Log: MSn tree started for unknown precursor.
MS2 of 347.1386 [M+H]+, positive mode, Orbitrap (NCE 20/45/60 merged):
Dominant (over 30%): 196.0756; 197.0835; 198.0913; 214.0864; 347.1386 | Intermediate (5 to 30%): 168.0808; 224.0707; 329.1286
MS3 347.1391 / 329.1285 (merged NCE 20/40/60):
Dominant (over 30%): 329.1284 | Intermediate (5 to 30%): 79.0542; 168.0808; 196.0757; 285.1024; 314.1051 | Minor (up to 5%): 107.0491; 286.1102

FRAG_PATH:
C21H19N2O3+, minus H2O gives C21H17N2O2+
formula	C21H18N2O3
smiles	Cc1cccc(O)c1NC(=O)c1cncc(-c2ccc3c(c2)CCO3)c1
